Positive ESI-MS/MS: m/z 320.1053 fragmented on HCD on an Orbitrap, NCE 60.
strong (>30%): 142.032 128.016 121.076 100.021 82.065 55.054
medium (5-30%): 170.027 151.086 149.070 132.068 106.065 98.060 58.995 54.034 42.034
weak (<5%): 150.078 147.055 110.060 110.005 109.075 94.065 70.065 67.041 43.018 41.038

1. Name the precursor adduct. [M+H]+
2. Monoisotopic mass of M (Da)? 319.0991
3. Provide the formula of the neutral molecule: C15H17N3O3S
4. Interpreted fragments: 142.032 C6H8NOS+; 128.016 C5H6NOS+; 121.076 C7H9N2+
5. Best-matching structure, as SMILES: CC(=O)Nc1ccc(NC(=O)CSc2nc(C)c(C)o2)cc1
6. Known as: N-[4-(acetylamino)phenyl]-2-[(4,5-dimethyl-1,3-oxazol-2-yl)sulfanyl]acetamide
